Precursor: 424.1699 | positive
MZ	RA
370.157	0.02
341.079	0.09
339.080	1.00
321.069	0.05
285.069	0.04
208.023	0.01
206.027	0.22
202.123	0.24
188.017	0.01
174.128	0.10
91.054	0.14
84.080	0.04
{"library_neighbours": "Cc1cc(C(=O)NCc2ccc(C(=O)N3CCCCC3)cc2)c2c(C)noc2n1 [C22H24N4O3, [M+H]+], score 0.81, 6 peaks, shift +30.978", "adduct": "[M+H]+", "formula": "C23H25N3O3S", "neutral_losses": "C5H11N (piperidine) to 339.080", "diagnostic_ions": "91.054 = benzyl/tropylium; 84.080 = tetrahydropyridinium (piperidine type)", "smiles": "C1CCCCN1C(=O)c1ccc(CNC(=O)c2ccc3c(c2)NC(=O)CCS3)cc1", "instrument": "Bruker timsTOF Pro 2", "collision_energy": "40 eV", "ccs": "197.5"}
